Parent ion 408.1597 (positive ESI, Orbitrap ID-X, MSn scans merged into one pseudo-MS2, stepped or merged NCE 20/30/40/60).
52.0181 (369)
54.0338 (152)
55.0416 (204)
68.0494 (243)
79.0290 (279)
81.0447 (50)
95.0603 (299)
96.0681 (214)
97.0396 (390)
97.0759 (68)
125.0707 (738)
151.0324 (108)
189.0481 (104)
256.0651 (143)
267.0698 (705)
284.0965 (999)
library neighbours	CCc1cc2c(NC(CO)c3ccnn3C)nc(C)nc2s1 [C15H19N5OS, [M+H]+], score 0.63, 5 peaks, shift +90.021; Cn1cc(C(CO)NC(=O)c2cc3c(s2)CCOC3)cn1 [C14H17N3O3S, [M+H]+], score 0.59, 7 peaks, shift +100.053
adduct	[M+H]+
neutral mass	407.1528
candidate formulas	C20H21N7OS (-1.0 ppm), C19H22F5NO3 (+1.1 ppm), C18H31FNO2PS2 (+1.6 ppm), C24H22FNO4 (-2.1 ppm), C14H32Cl2N3O4P (+4.1 ppm); 69 CHNOPSFCl formulas within 5 ppm
formula	C20H21N7OS
smiles	Cn1cc(C(CO)Nc2nc(-c3cnccn3)nc3sc4c(c23)CCCC4)cn1
